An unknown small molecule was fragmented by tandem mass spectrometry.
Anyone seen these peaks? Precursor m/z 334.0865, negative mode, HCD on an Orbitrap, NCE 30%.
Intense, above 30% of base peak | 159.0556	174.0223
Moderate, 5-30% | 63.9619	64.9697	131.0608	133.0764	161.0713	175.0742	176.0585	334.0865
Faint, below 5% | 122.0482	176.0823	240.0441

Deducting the [M-H]- adduct from the precursor gives 334.0865 + 1.0073 = 335.0938 Da.
Formula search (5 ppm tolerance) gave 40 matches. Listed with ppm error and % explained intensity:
C15H17N3O4S -0.6 ppm, 100%
C10H18ClN7O2S +2.0 ppm, 100%
C9H18N7O3PS +2.5 ppm, 100%
Candidate C15H17N3O4S preferred (-0.6 ppm, RDBE 9); candidates such as C10H18ClN7O2S achieve the same coverage only with more heteroatom kinds.
Top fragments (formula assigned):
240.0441 C9H10N3O3S-, loss of C6H6O
174.0223 C6H8NO3S-, loss of C9H8N2O
161.0713 C9H9N2O-, loss of C6H7NO3S
159.0556 C9H7N2O-, loss of C6H9NO3S
133.0764 C8H9N2-, loss of C7H7NO4S
131.0608 C8H7N2-, loss of C7H9NO4S
64.9697 HO2S-, loss of C15H15N3O2
63.9619 O2S-, loss of C15H16N3O2
Bond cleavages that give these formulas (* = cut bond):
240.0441 *NS(=O)(=O)c1ccc(-c2n[nH]c(C)c2C)o1
174.0223 *S(=O)(=O)NCc1ccc(C)o1
161.0713 *c1ccc(-c2n[nH]c(C)c2C)o1
159.0556 *c1ccc(-c2n[nH]c(C)c2C)o1
The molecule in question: 5-(3,4-DIMETHYL-1H-PYRAZOL-5-YL)-N-[(5-METHYLFURAN-2-YL)METHYL]FURAN-2-SULFONAMIDE (C15H17N3O4S), SMILES Cc1ccc(CNS(=O)(=O)c2ccc(-c3n[nH]c(C)c3C)o2)o1.
